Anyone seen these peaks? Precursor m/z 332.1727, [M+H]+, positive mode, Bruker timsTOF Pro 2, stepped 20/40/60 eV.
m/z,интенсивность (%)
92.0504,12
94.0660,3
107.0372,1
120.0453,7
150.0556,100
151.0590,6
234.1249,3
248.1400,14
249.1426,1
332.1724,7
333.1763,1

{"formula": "C16H21N5O3", "rdbe": "9", "smiles": "COc1nc(C)ccc1C(=O)N1CCN(Cc2noc(C)n2)CC1"}
